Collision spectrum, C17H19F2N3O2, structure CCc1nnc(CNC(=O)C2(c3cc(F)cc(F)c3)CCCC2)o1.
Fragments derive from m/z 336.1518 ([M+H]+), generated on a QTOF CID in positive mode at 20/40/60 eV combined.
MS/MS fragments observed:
99.056[11] "C4H7N2O+"
127.036[100] "C7H5F2+"
128.082[15] "C5H10N3O+"
153.052[3] "C9H7F2+"
181.084[84] "C11H11F2+"
336.153[10] "C17H20F2N3O2+"
